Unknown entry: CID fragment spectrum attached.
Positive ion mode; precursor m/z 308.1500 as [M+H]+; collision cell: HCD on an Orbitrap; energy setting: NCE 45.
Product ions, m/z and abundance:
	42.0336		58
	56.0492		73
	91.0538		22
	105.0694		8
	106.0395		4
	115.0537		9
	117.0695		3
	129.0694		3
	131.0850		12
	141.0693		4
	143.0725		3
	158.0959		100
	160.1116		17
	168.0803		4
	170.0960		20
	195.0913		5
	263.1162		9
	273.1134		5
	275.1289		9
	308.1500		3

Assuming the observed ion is [M+H]+, M is 308.1500 - 1.0073 = 307.1427 Da.
Got 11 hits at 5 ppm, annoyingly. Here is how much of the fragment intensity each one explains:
C17H25NS2 -0.4 ppm, 90%
C17H17N5O -1.9 ppm, 99%
C12H17F4N5 +2.3 ppm, 58%
C16H21NO5 +2.4 ppm, 90%
C9H19ClFN9 -2.8 ppm, 88%
C17H17N5O accounts for m/z 275.1289 as C17H15N4+, something the runner-up C17H25NS2 cannot do.
Formula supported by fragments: C17H17N5O, -1.9 ppm, RDBE 12.
Product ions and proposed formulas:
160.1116 C11H14N+, loss of C6H4N4O
158.0959 C11H12N+, loss of C6H6N4O
91.0538 C7H7+, loss of C10H11N5O
56.0492 C3H6N+, loss of C14H12N4O
42.0336 C2H4N+, loss of C15H14N4O
Correct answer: c1ccc(C2(c3nc(-c4ccncn4)no3)CCNCC2)cc1 with formula C17H17N5O
